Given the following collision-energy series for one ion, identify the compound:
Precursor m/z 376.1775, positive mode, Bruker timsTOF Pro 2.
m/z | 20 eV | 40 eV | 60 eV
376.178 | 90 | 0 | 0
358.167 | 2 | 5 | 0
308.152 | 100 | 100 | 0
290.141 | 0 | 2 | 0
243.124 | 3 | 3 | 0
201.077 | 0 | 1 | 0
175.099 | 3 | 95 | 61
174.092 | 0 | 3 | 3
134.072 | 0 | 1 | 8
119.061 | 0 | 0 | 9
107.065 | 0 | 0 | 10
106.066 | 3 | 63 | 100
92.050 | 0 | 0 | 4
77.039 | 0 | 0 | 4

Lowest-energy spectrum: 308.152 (C17H18N5O+) on top. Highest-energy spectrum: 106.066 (C7H8N+) on top.
1. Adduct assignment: [M+H]+
2. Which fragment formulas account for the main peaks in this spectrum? 308.152 C17H18N5O+; 175.099 C9H11N4+; 106.066 C7H8N+
3. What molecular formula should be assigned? C21H21N5O2
4. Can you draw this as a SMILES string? c1(NC(=O)Cc2ccc(NC(=O)C3CC3)cc2)cccc(-c2n[nH]c(C)n2)c1
